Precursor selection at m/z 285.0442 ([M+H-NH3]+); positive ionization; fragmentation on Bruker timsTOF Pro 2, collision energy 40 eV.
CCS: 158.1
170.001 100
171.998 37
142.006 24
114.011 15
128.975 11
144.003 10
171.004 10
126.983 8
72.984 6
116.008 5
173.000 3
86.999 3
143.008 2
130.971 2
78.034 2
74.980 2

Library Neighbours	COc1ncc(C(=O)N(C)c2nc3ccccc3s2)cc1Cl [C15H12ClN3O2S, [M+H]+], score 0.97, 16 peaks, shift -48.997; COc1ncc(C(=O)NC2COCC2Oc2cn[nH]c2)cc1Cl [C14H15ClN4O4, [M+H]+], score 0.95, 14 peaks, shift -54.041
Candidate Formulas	C21H7N3 (-1.7 ppm), C12H13ClFN3O3 (+1.7 ppm), C8H14F3N5S2 (-2.7 ppm), C10H18ClFNO4P (-3.7 ppm), C8H6F3N9O (-4.2 ppm); 48 CHNOPSFCl formulas within 10 ppm
Formula	C12H13ClFN3O3
Precursor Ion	C12H11ClFN2O3+
Fragments	170.001 C7H5ClNO2+; 142.006 C6H5ClNO+; 114.011 C5H5ClN+
Smiles	COc1ncc(C(=O)N2CC(F)CC2C(N)=O)cc1Cl
